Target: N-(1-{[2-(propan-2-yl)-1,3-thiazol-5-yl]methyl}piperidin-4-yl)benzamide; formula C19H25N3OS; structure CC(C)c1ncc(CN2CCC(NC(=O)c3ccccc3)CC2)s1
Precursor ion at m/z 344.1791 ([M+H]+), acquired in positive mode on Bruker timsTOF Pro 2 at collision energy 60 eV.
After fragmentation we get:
**high (over 30%)** 92.050 [C6H6N+], 106.065 [C7H8N+], 107.073 [C7H9N+]
**mid (5 to 30%)** 67.042 [C4H5N+], 77.039 [C6H5+], 79.054 [C6H7+], 80.049 [C5H6N+], 82.065 [C5H8N+], 96.081 [C6H10N+], 97.011 [C5H5S+], 98.008 [C4H4NS+], 105.033 [C7H5O+], 125.030 [C6H7NS+], 140.053 [C7H10NS+]
**low (up to 5%)** 70.995, 73.011, 94.065 [C6H8N+], 99.026, 112.022 [C5H6NS+], 113.042
Collision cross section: 187.2
